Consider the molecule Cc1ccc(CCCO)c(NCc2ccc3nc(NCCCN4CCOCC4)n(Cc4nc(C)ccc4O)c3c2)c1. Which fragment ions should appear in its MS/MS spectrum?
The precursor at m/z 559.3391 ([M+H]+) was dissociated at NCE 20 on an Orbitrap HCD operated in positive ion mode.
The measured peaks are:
{250.097,29[C15H12N3O+] 273.171,3[C15H21N4O+] 394.224,100[C22H28N5O2+]}
